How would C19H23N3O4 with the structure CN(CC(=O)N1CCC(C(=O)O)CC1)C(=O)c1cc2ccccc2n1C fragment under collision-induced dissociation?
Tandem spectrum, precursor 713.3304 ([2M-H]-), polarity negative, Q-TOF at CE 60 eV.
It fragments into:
356.161  62 <C19H22N3O4->; 312.171  5 <C18H22N3O2->; 227.082  3 <C13H11N2O2->; 181.099  9 <C9H13N2O2->; 130.066  7 <C9H8N->; 128.071  100 <C6H10NO2->
